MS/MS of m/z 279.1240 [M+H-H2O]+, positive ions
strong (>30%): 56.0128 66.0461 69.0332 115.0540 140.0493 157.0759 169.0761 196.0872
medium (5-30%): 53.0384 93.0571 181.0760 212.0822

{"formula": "C16H16N4O2", "rdbe": "11", "smiles": "C1(c2nc(Cn3cc(C(O)c4ccccc4)cn3)no2)CC1", "instrument": "Orbitrap ID-X", "collision_energy": "NCE 60"}
